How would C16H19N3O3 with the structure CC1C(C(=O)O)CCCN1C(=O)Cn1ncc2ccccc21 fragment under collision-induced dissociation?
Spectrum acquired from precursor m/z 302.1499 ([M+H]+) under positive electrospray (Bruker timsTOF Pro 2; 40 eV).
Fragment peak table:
major (>30%): 131.061 [C8H7N2+]
moderate (5-30%): 103.055, 156.103 [C8H14NO2+], 104.050 [C7H6N+], 77.039 [C6H5+], 166.086 [C9H12NO2+]
minor (<5%): 126.092 [C7H12NO+], 110.097 [C7H12N+]
Collision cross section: 171.9
